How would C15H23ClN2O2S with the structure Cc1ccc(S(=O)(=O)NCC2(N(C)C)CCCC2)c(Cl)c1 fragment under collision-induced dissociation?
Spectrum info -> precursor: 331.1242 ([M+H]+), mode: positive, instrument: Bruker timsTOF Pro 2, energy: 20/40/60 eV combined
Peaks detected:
>30% at m/z 125.016	331.125	188.978	286.066.
5-30% at m/z 218.004	89.039.
Ion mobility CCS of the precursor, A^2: 174.1
